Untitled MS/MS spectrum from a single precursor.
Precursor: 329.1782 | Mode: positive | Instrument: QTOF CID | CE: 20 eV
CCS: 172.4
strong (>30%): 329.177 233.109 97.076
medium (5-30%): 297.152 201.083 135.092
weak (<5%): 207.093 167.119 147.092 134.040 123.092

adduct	[M+H]+
formula	C18H21FN4O
smiles	COC1CC(c2nc(C)c(C)[nH]2)N(Cc2cccc(C#N)c2F)C1
